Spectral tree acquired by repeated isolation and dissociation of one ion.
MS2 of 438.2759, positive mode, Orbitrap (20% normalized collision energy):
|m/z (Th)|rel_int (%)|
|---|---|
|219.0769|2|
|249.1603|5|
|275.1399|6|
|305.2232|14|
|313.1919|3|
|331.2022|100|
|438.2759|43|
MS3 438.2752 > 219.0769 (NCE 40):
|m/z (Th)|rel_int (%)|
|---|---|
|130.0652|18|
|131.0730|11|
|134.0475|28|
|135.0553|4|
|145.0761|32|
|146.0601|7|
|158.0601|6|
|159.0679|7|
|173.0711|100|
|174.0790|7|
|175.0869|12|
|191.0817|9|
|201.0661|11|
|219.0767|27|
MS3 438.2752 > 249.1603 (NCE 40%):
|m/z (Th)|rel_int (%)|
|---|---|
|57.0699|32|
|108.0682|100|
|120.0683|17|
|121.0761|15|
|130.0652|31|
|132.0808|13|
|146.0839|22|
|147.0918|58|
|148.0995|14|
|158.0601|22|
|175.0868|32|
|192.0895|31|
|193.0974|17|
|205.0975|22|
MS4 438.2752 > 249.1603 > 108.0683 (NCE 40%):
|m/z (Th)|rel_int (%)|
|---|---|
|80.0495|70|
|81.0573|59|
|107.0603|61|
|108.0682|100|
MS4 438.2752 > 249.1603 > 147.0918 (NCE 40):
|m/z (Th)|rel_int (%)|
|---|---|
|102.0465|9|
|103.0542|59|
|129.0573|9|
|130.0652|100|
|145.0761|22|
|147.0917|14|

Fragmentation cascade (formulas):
C26H36N3O3+ -(C15H25N)-> C11H11N2O3+
C26H36N3O3+ -(C12H15NO)-> C14H21N2O2+ -(C8H13O2)-> C6H8N2+
- Identify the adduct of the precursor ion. [M+H]+
- Which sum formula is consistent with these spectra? C26H35N3O3
- Elucidated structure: Cc1ccc(NC(=O)Nc2cc(C3CC3C(=O)O)ccc2N(CC(C)C)CC(C)C)cc1
- What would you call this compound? IDO-IN-4
